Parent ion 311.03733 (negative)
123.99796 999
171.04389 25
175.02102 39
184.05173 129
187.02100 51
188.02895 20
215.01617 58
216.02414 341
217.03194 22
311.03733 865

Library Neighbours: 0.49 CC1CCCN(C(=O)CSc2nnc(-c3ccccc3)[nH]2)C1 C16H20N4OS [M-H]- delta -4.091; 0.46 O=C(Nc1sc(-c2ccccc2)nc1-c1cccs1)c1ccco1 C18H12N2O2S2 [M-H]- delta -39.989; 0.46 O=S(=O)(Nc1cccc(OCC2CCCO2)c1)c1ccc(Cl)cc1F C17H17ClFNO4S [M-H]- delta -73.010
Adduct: [M-H]-
Neutral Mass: 312.0456
Candidate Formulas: C7H16ClF2N2O5P (-2.4 ppm), C17H12O4S (-3.3 ppm), C8H14FN4O4PS (-3.6 ppm); 44 CHNOPSFCl formulas within 5 ppm
Formula: C17H12O4S
Rdbe: 12
Name: 4-[(4-hydroxyphenyl)sulfanyl]phenyl 2-furoate
Smiles: O=C(Oc1ccc(Sc2ccc(O)cc2)cc1)c1ccco1
Instrument: Orbitrap ID-X
Collision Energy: NCE 20/45/60 merged
